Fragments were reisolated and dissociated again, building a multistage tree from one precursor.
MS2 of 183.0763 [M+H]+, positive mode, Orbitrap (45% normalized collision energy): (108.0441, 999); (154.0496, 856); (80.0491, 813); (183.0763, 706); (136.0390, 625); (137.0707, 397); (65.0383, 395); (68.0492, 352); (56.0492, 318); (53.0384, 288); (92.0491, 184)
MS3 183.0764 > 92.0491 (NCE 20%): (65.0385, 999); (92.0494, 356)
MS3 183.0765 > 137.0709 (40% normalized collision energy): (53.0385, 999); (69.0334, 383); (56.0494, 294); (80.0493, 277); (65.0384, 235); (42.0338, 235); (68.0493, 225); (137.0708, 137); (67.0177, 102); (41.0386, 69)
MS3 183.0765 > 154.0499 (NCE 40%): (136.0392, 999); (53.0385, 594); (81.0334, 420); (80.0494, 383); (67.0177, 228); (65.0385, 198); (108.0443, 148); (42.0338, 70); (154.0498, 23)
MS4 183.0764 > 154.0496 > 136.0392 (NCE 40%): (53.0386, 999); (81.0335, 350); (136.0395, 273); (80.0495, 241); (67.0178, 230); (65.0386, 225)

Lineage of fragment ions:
C8H11N2O3+ -(CH2O2)-> C7H9N2O+
C8H11N2O3+ -(CH3N)-> C7H8NO3+ -(H2O)-> C7H6NO2+
formula: C8H10N2O3
smiles: Cc1nn(C)c(=O)c(C(=O)O)c1C
name: 2,5,6-trimethyl-3-oxo-2,3-dihydropyridazine-4-carboxylic acid
